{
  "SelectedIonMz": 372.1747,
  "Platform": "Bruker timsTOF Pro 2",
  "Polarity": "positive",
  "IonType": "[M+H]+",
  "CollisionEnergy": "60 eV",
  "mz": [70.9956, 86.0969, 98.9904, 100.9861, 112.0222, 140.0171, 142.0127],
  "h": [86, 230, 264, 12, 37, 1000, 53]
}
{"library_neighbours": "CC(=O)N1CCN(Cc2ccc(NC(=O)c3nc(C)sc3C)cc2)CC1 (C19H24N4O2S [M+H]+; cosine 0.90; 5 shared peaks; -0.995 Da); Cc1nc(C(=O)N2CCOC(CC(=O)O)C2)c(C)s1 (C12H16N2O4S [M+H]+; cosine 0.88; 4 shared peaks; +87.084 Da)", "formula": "C20H25N3O2S", "precursor_ion": "C20H26N3O2S+", "fragments": "140.0171 C6H6NOS+; 112.0222 C5H6NS+; 86.0969 C5H12N+", "smiles": "Cc1nc(C(=O)NC(Cc2ccccc2)C(=O)N2CCCCC2)c(C)s1"}
